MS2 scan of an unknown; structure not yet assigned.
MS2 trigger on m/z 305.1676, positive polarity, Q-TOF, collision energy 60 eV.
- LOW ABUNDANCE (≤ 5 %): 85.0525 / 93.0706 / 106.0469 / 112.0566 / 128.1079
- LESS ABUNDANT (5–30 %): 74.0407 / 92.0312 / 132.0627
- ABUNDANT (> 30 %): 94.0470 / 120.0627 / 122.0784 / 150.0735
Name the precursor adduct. [M+H]+. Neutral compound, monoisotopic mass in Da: 304.1598. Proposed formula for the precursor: C14H23F2N2O3+. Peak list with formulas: 150.0735 C6H10F2NO+, 122.0784 C5H10F2N+, 120.0627 C5H8F2N+, 94.0470 C3H6F2N+, 92.0312 C3H4F2N+. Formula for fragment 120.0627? C5H8F2N+. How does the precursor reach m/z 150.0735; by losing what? C8H13NO2. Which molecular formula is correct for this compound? C14H22F2N2O3. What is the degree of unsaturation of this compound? 4. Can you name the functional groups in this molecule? amide; alcohol; tertiary amine; morpholine; pyrrolidine. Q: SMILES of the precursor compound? O=C(C1COCCN1CC(F)F)N1C2CCC1C(CO)C2.
